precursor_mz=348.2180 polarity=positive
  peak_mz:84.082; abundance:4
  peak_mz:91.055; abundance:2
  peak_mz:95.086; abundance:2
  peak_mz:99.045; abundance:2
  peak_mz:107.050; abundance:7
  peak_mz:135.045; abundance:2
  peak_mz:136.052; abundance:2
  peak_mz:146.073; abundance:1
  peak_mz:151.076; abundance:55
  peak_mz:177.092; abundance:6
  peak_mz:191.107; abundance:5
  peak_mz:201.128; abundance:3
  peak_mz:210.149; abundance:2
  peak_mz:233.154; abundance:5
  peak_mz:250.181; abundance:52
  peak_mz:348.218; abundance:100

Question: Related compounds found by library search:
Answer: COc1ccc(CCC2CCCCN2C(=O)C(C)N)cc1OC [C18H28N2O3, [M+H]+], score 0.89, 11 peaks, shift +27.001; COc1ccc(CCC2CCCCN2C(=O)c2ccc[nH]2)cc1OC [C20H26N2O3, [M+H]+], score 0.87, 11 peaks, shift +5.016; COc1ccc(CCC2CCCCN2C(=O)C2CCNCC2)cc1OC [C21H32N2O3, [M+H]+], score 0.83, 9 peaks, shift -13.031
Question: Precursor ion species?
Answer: [M+H]+
Question: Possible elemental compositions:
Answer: C13H29N7O2S (+1.1 ppm), C20H29NO4 (+3.1 ppm), C10H28ClF2N9 (-4.9 ppm), C11H28F3N7S (+8.1 ppm); 21 CHNOPSFCl formulas within 10 ppm
Question: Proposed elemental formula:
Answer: C20H29NO4
Question: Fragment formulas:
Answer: 250.181 C15H24NO2+, 151.076 C9H11O2+, 107.050 C7H7O+
Question: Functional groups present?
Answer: amide; methoxy; benzene ring; piperidine
Question: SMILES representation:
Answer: COc1ccc(CCC2CCCCN2C(=O)C2CCOC2)cc1OC
Question: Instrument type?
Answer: Bruker timsTOF Pro 2
Question: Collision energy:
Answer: 20/40/60 eV combined
Question: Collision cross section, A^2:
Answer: 177.8
